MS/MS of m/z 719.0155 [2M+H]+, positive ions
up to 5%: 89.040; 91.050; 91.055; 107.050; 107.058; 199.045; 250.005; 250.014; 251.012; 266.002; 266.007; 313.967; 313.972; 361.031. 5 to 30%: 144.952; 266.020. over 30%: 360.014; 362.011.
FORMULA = C14H14ClNO4S2
GROUPS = amide; sulfone; alcohol; benzene ring; thiophene; aryl chloride
SMILES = S(=O)(=O)(CCO)c1ccc(CNC(=O)c2ccc(Cl)s2)cc1
NAME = 5-chloro-N-{[4-(2-hydroxyethanesulfonyl)phenyl]methyl}thiophene-2-carboxamide
INSTRUMENT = Bruker timsTOF Pro 2
COLLISION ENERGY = 20/40/60 eV combined
CCS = 240.3
